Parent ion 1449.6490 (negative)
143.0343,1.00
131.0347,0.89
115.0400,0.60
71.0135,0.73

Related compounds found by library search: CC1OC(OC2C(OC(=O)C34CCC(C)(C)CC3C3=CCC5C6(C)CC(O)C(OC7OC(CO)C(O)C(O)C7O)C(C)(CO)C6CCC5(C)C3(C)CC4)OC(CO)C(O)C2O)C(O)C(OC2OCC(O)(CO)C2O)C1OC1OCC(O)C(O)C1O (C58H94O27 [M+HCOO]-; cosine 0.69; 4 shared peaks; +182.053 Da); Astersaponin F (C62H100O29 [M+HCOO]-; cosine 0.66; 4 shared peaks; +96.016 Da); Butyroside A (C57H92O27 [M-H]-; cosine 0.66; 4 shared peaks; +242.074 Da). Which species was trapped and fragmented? [M-H]-. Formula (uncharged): C68H106O33. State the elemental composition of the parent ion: C68H105O33-. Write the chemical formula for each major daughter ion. 143.0343 C6H7O4-, 131.0347 C5H7O4-, 115.0400 C5H7O3-, 71.0135 C3H3O2-. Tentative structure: C(=O)(OC1C(OC(C)=O)C23C(O)OC4(CCC5C6(C)CCC(OC7OC(C(=O)O)C(O)C(OC8OC(CO)C(O)C(O)C8OC8OC(C)C(O)C(O)C8OC8OCC(O)C(O)C8O)C7OC7OC(CO)C(O)C(O)C7O)C(C)(C)C6CCC5(C)C4(C)CC2OC(C)=O)C3CC1(C)C)C(C)=CC. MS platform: Orbitrap ID-X. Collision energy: NCE 45%.
